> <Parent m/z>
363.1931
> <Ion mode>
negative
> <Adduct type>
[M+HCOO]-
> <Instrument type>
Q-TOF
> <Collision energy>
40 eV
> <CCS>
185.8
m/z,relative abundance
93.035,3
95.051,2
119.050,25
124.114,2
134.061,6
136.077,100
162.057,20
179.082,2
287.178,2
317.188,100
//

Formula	C18H26N2O3
Smiles	CC(NC(=O)NC1CCOC12CCCCC2)c1cccc(O)c1
